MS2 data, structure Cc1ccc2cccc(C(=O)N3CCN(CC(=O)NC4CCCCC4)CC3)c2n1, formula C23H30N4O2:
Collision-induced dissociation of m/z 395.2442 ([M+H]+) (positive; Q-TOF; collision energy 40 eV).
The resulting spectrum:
170.0611:100[C11H8NO+] 142.0663:5[C10H8N+] 213.1032:5[C13H13N2O+] 115.0553:2
Ion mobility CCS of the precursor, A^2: 196.5
